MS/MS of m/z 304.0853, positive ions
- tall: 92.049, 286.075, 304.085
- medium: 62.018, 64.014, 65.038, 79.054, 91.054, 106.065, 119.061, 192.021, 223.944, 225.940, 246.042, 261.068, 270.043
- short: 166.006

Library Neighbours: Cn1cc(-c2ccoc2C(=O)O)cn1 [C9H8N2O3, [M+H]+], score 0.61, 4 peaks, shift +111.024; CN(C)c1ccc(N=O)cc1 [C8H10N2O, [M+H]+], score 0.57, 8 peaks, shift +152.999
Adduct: [M+H]+
Neutral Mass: 303.0775
Candidate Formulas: C8H13F4N5OS (+1.1 ppm), C15H14ClN3O2 (+1.9 ppm), C13H10F5N3 (-4.8 ppm); 24 CHNOPSFCl formulas within 5 ppm
Formula: C15H14ClN3O2
Fragments: 286.075 C15H13ClN3O+, 119.061 C7H7N2+, 92.049 C6H6N+
Smiles: COc1ccc(Cl)cc1NC(=O)c1cc(C2CC2)ncn1
Instrument: Orbitrap ID-X, MSn scans merged into one pseudo-MS2
Collision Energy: stepped or merged NCE 20/30/40/60
